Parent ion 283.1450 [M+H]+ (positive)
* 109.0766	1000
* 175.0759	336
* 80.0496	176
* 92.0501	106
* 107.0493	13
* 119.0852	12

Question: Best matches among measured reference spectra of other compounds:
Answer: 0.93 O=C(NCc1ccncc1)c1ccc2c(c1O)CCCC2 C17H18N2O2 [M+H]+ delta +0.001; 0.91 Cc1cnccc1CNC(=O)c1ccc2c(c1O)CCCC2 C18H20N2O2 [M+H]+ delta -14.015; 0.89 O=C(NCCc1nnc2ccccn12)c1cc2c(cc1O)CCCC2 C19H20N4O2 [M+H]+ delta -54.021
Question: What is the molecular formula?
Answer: C17H18N2O2
Question: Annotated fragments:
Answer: 175.0759 C11H11O2+; 109.0766 C6H9N2+; 92.0501 C6H6N+; 80.0496 C5H6N+
Question: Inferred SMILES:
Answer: O=C(NCc1cccnc1)c1ccc2c(c1O)CCCC2
Question: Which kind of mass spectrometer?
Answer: Bruker timsTOF Pro 2
Question: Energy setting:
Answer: 40 eV
Question: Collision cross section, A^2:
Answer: 176.3
